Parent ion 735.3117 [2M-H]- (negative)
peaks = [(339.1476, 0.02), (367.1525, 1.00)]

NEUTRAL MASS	368.1597
FORMULA	C18H20N6O3
PRECURSOR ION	C36H39N12O6-
FRAGMENTS	367.1525 C18H19N6O3-
RDBE	12
SMILES	COc1cccc(-c2cc(C(=O)N3CCCC(c4nc(=O)[nH][nH]4)C3)[nH]n2)c1
INSTRUMENT	Bruker timsTOF Pro 2
COLLISION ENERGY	40 eV
CCS	262.7
